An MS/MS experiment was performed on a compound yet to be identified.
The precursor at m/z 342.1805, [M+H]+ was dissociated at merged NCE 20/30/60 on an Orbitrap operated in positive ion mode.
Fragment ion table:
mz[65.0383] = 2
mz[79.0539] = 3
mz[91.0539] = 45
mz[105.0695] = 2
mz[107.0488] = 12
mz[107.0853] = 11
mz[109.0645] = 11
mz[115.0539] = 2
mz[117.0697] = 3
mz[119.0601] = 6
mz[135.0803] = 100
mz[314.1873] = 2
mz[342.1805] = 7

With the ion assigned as [M+H]+, the free molecule has mass 342.1805 - 1.0073 = 341.1732.
The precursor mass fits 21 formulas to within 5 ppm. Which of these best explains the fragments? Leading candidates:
C14H24ClN7O +0.4 ppm, 99%
C13H24N7O2P +0.9 ppm, 99%
C19H23N3O3 -2.1 ppm, 99%
C12H20FN9O2 +2.4 ppm, 99%
Rather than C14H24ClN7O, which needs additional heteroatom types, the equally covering C19H23N3O3 is selected (-2.1 ppm, RDBE 10).
Product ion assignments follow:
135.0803 C9H11O+, loss of C10H13N3O2
119.0601 C7H7N2+, loss of C12H17NO3
117.0697 C9H9+, loss of C10H15N3O3
109.0645 C7H9O+, loss of C12H15N3O2
107.0853 C8H11+, loss of C11H13N3O3
107.0488 C7H7O+, loss of C12H17N3O2
91.0539 C7H7+, loss of C12H17N3O3; benzyl/tropylium
Candidate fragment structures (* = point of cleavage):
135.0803 *Cc1ccccc1OCC
91.0539 *Cc1ccccc1*
This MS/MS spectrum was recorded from CCOc1ccccc1CN1CCN(c2ccnc(OC)c2)C(=O)C1, which has the formula C19H23N3O3.
